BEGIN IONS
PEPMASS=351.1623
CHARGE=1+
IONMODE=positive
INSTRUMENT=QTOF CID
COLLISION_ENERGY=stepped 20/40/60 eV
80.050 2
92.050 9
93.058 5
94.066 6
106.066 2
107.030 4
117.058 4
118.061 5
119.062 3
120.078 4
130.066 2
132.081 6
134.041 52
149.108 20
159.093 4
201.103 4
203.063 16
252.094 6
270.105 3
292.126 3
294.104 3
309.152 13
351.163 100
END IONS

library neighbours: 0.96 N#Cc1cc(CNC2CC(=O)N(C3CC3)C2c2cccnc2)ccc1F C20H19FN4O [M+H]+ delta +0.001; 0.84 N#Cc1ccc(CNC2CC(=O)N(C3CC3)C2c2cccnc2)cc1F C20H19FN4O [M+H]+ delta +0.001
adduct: [M+H]+
formula: C20H19FN4O
fragments: 309.152 C18H18FN4+, 252.094 C15H11FN3+, 203.063 C11H8FN2O+, 134.041 C8H5FN+, 132.081 C9H10N+
groups: lactam, secondary amine, nitrile, benzene ring, pyridine, aryl fluoride
name: 3-({[(2S,3R)-1-cyclopropyl-5-oxo-2-(pyridin-3-yl)pyrrolidin-3-yl]amino}methyl)-4-fluorobenzonitrile
smiles: c1ccncc1C1C(NCc2cc(C#N)ccc2F)CC(=O)N1C1CC1
